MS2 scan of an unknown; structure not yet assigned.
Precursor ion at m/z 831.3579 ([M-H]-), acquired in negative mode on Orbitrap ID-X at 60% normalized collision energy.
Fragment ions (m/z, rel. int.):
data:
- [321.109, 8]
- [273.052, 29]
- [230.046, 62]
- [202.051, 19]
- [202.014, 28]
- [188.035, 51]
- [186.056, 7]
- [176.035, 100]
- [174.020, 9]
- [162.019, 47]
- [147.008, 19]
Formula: C43H48N10O8
Smiles: CC(=O)c1c(C)c2cnc(Nc3ccc(N4CCN(CCCCNC(=O)COc5cccc6c5C(=O)N(C5CCC(=O)NC5=O)C6=O)CC4)cn3)nc2n(C2CCCC2)c1=O
Name: BSJ-03-204
